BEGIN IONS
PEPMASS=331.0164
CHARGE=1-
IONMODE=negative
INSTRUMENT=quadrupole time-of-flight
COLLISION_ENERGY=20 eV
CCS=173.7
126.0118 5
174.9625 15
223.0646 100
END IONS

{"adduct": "[M-H]-", "formula": "C12H13ClN2O5S", "fragments": "174.9625 C6H4ClO2S-", "smiles": "NC(=O)C1CCCN1S(=O)(=O)c1ccc(C(=O)O)c(Cl)c1", "name": "4-{[(2R)-2-carbamoylpyrrolidin-1-yl]sulfonyl}-2-chlorobenzoic acid"}
